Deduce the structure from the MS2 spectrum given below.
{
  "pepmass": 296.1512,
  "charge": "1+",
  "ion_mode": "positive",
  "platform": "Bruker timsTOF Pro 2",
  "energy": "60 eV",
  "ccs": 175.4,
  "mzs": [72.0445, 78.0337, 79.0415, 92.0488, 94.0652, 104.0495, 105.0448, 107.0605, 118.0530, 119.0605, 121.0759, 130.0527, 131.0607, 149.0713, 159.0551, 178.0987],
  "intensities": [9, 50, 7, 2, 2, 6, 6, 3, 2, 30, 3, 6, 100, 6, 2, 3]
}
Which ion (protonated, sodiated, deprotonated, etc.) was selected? [M+H]+
Molecular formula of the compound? C16H17N5O
Suggested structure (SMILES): CN(C)C(=O)c1ccnc(NCc2cnc3ccccn23)c1
